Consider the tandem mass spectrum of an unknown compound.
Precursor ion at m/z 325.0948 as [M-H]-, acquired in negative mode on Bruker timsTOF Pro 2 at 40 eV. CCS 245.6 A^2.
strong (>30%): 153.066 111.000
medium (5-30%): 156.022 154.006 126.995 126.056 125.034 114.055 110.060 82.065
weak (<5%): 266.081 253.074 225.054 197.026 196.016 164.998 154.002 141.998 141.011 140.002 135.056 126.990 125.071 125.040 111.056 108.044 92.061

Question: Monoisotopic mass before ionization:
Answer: 326.1033
Question: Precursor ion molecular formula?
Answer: C15H18ClN2O4-
Question: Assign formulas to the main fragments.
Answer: 156.022 C7H7ClNO-; 153.066 C7H9N2O2-; 126.995 C6H4ClO-; 126.056 C6H8NO2-; 125.034 C5H5N2O2-; 111.000 C6H4Cl-; 110.060 C6H8NO-; 82.065 C5H8N-
Question: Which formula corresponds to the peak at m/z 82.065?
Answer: C5H8N-
Question: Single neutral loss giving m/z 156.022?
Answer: C8H11NO3
Question: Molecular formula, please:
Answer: C15H19ClN2O4
Question: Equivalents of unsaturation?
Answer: 7
Question: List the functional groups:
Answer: carboxylic acid, amide, methoxy, tertiary amine, benzene ring, pyrrolidine, aryl chloride
Question: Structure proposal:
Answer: COc1ccc(Cl)cc1CNC(=O)CN1CCCC1C(=O)O
Question: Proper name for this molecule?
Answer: 1-({[(5-chloro-2-methoxyphenyl)methyl]carbamoyl}methyl)pyrrolidine-2-carboxylic acid
